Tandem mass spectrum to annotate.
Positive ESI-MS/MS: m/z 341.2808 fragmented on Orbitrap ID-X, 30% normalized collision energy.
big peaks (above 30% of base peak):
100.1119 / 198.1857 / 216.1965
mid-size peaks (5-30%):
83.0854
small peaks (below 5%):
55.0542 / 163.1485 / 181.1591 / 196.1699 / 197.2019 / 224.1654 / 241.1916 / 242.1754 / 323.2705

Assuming [M+H]+, subtracting the adduct gives 341.2808 - 1.0073 = 340.2735 Da for the neutral.
Only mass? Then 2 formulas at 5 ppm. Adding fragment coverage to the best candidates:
C19H36N2O3 +2.7 ppm, 100%
C17H33FN6 -4.6 ppm, 21%
Note: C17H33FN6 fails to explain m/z 216.1965, but C19H36N2O3 accounts for it as C12H26NO2+.
Fragment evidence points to C19H36N2O3; deviation +2.7 ppm, 3 rings plus double bonds.
Assign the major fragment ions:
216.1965 C12H26NO2+, loss of C7H11NO
198.1857 C12H24NO+, loss of C7H13NO2
100.1119 C6H14N+, loss of C13H23NO3
83.0854 C6H11+, loss of C13H26N2O3
Interpreted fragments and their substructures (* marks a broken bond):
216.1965 *NCCCCCCCCCCCC(=O)O
100.1119 *NC1CCCCC1
83.0854 *C1CCCCC1
Structural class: Fatty acids and conjugates
It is CUDA, C19H36N2O3; SMILES string O=C(O)CCCCCCCCCCCNC(=O)NC1CCCCC1.
